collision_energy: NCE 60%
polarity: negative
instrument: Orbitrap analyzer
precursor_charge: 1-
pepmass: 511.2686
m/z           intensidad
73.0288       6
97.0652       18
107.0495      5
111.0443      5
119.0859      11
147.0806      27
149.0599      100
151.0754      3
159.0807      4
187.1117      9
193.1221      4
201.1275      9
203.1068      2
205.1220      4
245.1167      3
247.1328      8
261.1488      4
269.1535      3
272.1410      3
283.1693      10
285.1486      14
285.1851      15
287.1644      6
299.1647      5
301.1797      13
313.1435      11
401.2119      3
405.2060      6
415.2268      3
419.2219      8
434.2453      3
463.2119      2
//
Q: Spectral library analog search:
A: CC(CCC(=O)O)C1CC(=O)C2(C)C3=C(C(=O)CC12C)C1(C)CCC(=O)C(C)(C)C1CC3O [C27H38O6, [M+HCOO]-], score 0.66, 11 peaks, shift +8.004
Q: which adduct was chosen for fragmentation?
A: [M-H]-
Q: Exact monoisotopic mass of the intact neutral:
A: 512.2774
Q: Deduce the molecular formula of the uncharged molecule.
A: C30H40O7
Q: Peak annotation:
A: 149.0599 C9H9O2-; 147.0806 C10H11O-; 97.0652 C6H9O-
Q: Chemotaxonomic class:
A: Lipids and lipid-like molecules > Prenol lipids
Q: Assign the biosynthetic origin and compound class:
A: Terpenoids > Triterpenoids
Q: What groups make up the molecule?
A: carboxylic acid, ketone, alcohol, steroid-type tetracycle
Q: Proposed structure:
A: C(=O)(C=C(C)C1CC(=O)C2(C)C3=C(C(=O)CC12C)C1(C)CCC(=O)C(C)(C)C1CC3O)CC(C)C(=O)O
Q: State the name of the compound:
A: Ganoderenic Acid D
